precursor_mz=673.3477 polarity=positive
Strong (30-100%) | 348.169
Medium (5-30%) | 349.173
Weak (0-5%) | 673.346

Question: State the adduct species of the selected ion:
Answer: [2M+Na]+
Question: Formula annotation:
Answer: C19H23N3O2
Question: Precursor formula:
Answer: C38H46N6NaO4+
Question: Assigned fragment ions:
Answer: 348.169 C19H23N3NaO2+
Question: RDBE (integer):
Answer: 10
Question: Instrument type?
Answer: Bruker timsTOF Pro 2
Question: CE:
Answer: 20 eV
Question: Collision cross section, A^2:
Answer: 253.6
